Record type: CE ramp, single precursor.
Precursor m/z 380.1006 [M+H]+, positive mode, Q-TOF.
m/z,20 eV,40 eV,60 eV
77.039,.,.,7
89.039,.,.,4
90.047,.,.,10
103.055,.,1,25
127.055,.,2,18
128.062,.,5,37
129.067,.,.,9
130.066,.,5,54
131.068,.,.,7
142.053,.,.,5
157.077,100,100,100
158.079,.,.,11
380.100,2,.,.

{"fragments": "157.077 C10H9N2+", "formula": "C19H17N5S2", "smiles": "c1csc(-c2nnc(SCc3ccc(-n4cccn4)cc3)n2C2CC2)c1", "name": "4-cyclopropyl-3-({[4-(1H-pyrazol-1-yl)phenyl]methyl}sulfanyl)-5-(thiophen-2-yl)-4H-1,2,4-triazole"}
